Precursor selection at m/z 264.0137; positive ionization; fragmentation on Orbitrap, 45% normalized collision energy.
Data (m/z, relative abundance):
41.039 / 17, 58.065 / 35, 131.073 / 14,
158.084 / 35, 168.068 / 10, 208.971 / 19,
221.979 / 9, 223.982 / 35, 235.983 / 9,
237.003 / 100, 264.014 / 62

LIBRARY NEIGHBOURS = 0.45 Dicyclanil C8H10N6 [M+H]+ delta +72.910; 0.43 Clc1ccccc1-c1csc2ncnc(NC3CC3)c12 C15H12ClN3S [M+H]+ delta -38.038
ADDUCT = [M+H]+
NEUTRAL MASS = 263.0058
FORMULA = C11H10BrN3
PRECURSOR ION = C11H11BrN3+
FRAGMENTS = 223.982 C8H7BrN3+; 208.971 C8H6BrN2+; 58.065 C3H8N+
NAME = SMER28
SMILES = n1cnc(NCC=C)c2cc(Br)ccc12
